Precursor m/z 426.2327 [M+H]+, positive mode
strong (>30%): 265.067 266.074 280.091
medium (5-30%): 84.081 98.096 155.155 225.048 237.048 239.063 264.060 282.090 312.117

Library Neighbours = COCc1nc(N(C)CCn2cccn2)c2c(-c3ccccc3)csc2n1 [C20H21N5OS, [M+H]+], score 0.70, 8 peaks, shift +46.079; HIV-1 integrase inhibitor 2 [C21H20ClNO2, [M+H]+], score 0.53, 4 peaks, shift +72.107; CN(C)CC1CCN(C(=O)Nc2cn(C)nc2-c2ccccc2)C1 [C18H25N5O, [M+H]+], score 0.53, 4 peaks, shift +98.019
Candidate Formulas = C23H31N5OS (+1.2 ppm), C14H31F4N5O5 (-1.7 ppm), C17H31ClF3N7 (-6.4 ppm), C20H32ClF4N3 (+7.8 ppm); 74 CHNOPSFCl formulas within 10 ppm
Formula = C23H31N5OS
Fragments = 312.117 C17H18N3OS+, 280.091 C16H14N3S+, 266.074 C15H12N3S+, 264.060 C15H10N3S+, 239.063 C14H11N2S+, 237.048 C14H9N2S+, 225.048 C13H9N2S+, 84.081 C5H10N+
Smiles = CCN1CCN(C(C)CNc2nc(COC)nc3scc(-c4ccccc4)c23)CC1
Instrument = Bruker timsTOF Pro 2
Collision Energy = 60 eV
Ccs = 201.9
